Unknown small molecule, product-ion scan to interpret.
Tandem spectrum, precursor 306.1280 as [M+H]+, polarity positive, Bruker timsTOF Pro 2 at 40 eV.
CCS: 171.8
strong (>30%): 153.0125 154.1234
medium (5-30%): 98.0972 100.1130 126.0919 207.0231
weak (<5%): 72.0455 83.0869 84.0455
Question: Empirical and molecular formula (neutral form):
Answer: C15H19N3O2S
Question: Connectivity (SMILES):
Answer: CC1CCCCN1C(=O)CCn1cnc2sccc2c1=O
